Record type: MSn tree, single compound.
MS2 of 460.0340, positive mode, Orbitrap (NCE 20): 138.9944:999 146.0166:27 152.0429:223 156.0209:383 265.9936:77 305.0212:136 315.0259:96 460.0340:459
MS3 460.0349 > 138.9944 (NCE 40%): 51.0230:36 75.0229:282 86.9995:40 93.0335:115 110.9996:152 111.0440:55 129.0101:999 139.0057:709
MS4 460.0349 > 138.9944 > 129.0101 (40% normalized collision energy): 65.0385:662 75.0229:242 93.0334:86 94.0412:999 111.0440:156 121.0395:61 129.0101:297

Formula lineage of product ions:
C18H12Cl2F4N5O+ -(C11H8ClF4N5)-> C7H4ClO+
Question: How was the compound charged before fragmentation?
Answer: [M+H]+
Question: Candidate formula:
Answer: C18H11Cl2F4N5O
Question: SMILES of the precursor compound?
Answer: c1(C(F)(F)F)cc(N=C(NC(=O)c2cccc(Cl)c2)Nc2cc(F)cc(Cl)c2)n[nH]1
Question: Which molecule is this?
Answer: Parimifasor
